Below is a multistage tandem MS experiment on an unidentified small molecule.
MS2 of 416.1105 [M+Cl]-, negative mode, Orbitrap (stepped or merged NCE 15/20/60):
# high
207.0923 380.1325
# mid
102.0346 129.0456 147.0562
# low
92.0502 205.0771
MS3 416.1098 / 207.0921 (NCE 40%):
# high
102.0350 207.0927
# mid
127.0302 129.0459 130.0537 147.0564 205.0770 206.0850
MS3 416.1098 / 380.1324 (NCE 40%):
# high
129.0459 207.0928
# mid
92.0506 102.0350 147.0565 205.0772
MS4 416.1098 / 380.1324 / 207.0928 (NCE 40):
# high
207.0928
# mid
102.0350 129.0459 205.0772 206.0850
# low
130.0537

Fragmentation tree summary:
C20H17ClF2N5O-, minus C6H6ClF2N3O gives C14H11N2-
C20H17ClF2N5O-, minus ClH gives C20H16F2N5O-, minus C6H5F2N3O gives C14H11N2-
State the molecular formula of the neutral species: C20H17F2N5O. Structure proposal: c1(C(C(=O)Nc2cnn(C)c2C(F)F)n2cnc3ccccc32)ccccc1.
